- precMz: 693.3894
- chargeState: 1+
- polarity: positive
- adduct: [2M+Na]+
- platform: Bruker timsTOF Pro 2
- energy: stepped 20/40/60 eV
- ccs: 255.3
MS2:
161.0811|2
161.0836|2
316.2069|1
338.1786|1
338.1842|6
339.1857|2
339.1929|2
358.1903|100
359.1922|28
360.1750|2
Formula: C18H26FN3O2
Fragments: 358.1903 C18H26FN3NaO2+; 338.1842 C18H25N3NaO2+
Rdbe: 7
